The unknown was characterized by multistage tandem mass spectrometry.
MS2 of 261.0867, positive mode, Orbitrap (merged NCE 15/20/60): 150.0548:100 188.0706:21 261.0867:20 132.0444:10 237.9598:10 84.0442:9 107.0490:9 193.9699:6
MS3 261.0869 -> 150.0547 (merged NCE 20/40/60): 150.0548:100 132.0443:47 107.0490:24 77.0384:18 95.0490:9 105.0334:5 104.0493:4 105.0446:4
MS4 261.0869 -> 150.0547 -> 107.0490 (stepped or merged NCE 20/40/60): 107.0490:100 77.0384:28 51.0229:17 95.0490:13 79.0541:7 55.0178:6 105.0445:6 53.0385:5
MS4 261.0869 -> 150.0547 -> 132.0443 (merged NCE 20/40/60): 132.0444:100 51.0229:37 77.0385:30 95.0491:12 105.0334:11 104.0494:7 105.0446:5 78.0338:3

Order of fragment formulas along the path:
C13H13N2O4+ -(C5H5NO2)-> C8H8NO2+ -(CHNO)-> C7H7O+
C13H13N2O4+ -(C5H5NO2)-> C8H8NO2+ -(H2O)-> C8H6NO+
Ion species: [M+H]+
From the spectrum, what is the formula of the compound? C13H12N2O4
Write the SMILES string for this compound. O=C1CCC(N2Cc3ccc(O)cc3C2=O)C(=O)N1
